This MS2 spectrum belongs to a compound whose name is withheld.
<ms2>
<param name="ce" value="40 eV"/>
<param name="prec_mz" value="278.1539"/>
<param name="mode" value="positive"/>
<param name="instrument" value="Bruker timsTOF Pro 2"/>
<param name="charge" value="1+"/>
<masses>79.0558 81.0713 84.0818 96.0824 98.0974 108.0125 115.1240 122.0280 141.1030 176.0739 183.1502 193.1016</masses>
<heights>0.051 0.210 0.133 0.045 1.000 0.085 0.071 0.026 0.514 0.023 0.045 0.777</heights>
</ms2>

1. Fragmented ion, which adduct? [M+H]+
2. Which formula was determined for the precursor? C11H24N3O3S+
3. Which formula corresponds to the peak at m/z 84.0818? C5H10N+
4. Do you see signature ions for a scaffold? 84.0818 = tetrahydropyridinium (piperidine type)
5. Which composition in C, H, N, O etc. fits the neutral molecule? C11H23N3O3S
6. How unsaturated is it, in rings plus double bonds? 2
7. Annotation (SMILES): CCCNC(=O)N1CCCCC1CNS(C)(=O)=O
8. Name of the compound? 2-(methanesulfonamidomethyl)-N-propylpiperidine-1-carboxamide
